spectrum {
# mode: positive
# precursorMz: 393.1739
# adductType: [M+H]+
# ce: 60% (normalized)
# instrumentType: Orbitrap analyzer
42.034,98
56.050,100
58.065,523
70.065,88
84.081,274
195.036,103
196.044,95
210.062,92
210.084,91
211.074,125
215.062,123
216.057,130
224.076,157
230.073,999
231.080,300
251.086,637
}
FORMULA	C19H22F2N4O3
CLASS	Organoheterocyclic compounds > Quinolines and derivatives > Quinoline carboxylic acids
SMILES	CC1CN(c2c(F)c(N)c3c(=O)c(C(=O)O)cn(C4CC4)c3c2F)CC(C)N1
NAME	sparfloxacin
